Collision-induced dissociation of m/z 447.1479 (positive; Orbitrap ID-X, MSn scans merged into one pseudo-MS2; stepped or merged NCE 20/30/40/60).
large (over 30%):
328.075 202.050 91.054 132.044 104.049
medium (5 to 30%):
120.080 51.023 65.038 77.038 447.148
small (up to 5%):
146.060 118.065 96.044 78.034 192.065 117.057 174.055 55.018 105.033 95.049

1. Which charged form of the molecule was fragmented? [M+H]+
2. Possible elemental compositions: C21H26ClF3N2OS (-0.1 ppm), C24H22N4O3S (-1.4 ppm), C20H24F2O9 (+4.0 ppm), C19H17F3N8O2 (-4.6 ppm); 136 CHNOPSFCl formulas within 5 ppm
3. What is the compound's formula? C24H22N4O3S
4. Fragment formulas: 328.075 C16H14N3O3S+, 202.050 C11H8NO3+, 132.044 C8H6NO+, 120.080 C8H10N+, 104.049 C7H6N+, 91.054 C7H7+, 77.038 C6H5+, 51.023 C4H3+
5. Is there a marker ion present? 91.054 = benzyl/tropylium; 77.038 = phenyl
6. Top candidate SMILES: O=C(Nc1nc2c(s1)CN(Cc1ccccc1)CC2)c1cccc(N2C(=O)CCC2=O)c1
